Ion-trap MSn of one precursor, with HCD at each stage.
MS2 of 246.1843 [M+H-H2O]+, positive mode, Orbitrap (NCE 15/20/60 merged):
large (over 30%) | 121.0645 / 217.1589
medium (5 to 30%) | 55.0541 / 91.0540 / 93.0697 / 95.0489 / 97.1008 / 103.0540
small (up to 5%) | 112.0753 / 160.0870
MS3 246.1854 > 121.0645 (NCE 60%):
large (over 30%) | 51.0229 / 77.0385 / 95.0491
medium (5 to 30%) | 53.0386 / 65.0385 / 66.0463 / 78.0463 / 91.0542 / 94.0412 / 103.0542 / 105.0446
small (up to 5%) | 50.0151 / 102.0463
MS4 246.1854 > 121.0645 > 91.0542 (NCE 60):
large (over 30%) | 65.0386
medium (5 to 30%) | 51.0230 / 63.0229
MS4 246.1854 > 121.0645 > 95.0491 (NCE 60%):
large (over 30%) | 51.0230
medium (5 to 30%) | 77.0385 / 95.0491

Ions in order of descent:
C16H24NO+ -(C8H15N)-> C8H9O+ -(CH2O)-> C7H7+
C16H24NO+ -(C8H15N)-> C8H9O+ -(C2H2)-> C6H7O+
{"formula": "C16H25NO2", "smiles": "NCCC(O)c1cccc(OCC2CCCCC2)c1", "name": "Emixustat"}
